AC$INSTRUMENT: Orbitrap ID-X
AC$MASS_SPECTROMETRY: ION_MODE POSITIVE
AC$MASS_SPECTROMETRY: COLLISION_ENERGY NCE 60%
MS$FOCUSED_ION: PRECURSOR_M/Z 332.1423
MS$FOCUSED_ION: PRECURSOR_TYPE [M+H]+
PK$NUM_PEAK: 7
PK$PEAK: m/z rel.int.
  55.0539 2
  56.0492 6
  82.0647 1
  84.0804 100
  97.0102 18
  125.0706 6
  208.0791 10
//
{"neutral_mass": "331.1354", "formula": "C17H21N3O2S", "fragments": "208.0791 C11H14NOS+; 97.0102 C5H5S+; 84.0804 C5H10N+", "diagnostic_ions": "84.0804 = tetrahydropyridinium (piperidine type)", "smiles": "Cc1cc(C)nc(OC2CCCN(C(=O)Cc3ccsc3)C2)n1"}
